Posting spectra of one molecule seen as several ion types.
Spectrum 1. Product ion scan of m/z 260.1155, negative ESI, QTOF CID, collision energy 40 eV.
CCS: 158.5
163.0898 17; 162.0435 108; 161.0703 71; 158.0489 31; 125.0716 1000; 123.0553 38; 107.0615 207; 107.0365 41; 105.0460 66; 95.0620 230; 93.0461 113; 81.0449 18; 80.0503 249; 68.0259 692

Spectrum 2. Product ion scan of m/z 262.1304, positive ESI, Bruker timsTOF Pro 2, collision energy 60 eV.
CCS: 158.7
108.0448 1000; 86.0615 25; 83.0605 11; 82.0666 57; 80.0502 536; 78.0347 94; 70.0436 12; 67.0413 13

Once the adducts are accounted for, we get 261.1228 from 260.1155 as [M-H]-; 261.1231 from 262.1304 as [M+H]+.
Formula: C12H15N5O2
Fragments: from the [M+H]+ precursor, 108.0448 C6H6NO+; 82.0666 C5H8N+; 80.0502 C5H6N+; 78.0347 C5H4N+
Smiles: Cc1cc[nH]c1C(=O)NC1COCC1n1ccnn1
